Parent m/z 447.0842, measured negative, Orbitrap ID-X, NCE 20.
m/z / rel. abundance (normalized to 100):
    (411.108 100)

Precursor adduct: [M+Cl]-. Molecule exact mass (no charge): 412.1147. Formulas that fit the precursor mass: C21H15F3N4O2 (+0.2 ppm), C16H18F6N4S (-2.0 ppm), C20H20ClF3N2O2 (-4.2 ppm); 113 CHNOPSFCl formulas within 5 ppm. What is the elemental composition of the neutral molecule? C21H15F3N4O2. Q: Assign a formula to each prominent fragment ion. 411.108 C21H14F3N4O2-. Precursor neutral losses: ClH (hydrogen chloride) to 411.108. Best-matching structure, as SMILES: O=C(Cn1c(-c2ccccn2)nc2ccccc21)Nc1ccc(OC(F)(F)F)cc1.
